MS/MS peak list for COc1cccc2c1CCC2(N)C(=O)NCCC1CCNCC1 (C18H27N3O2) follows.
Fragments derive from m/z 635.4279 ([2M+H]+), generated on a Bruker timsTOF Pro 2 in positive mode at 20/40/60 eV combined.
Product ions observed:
<pre>
112.1129=0.09 C7H14N+
129.1381=0.02 C7H17N2+
145.0658=0.03 C10H9O+
173.0600=0.11 C11H9O2+
301.1924=1.00 C18H25N2O2+
318.2183=0.83 C18H28N3O2+
</pre>
CCS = 246.8
